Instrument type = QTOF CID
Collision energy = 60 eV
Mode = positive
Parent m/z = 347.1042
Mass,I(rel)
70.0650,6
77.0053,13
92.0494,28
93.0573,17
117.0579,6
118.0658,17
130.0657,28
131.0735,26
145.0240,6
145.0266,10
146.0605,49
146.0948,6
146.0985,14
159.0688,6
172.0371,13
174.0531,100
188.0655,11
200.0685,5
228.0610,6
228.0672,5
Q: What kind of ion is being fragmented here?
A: [M+H]+
Q: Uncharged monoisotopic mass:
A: 346.0963
Q: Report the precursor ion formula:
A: C15H18F3N2O2S+
Q: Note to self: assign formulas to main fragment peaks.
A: 146.0605 C9H8NO+; 130.0657 C9H8N+; 92.0494 C6H6N+
Q: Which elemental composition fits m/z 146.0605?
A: C9H8NO+
Q: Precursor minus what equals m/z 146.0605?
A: C6H10F3NOS
Q: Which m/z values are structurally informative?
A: 70.0650 = pyrrolinium (proline/pyrrolidine immonium)
Q: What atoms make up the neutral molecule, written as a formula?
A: C15H17F3N2O2S
Q: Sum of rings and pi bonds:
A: 7
Q: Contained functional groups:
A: lactam; tertiary amine; benzene ring; trifluoromethyl
Q: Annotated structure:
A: O=C1C(N2CCS(=O)CC2)CCN1c1ccc(C(F)(F)F)cc1
